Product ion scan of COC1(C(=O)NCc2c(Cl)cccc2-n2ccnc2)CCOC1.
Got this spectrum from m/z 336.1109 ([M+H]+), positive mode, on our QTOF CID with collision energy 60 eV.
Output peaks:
101.0397; 5 / 102.0470; 4 / 128.0505; 12 "C9H6N+" / 129.0573; 10 / 137.0165; 7 / 155.0614; 16 / 156.0693; 100 / 164.0270; 18 "C9H7ClN+" / 191.0380; 12 "C10H8ClN2+"
CCS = 175.7
